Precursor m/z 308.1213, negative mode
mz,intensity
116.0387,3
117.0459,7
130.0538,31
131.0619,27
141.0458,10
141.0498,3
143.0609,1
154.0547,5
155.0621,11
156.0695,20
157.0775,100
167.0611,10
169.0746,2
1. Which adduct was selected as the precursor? [M-H]-
2. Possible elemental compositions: C9H19N5O7 (+0.4 ppm), C7H19ClF3N7O (-1.9 ppm), C12H24ClN3O2S (+2.6 ppm), C18H16FN3O (+2.7 ppm), C10H15N9O3 (-3.9 ppm); 33 CHNOPSFCl formulas within 10 ppm
3. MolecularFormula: C18H16FN3O
4. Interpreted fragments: 157.0775 C10H9N2-, 131.0619 C8H7N2-, 130.0538 C8H6N2-
5. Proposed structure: O=C(c1cccc(F)c1)N1CCCC1c1nc2ccccc2[nH]1
6. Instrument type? Bruker timsTOF Pro 2
7. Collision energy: 60 eV
8. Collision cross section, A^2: 172.9
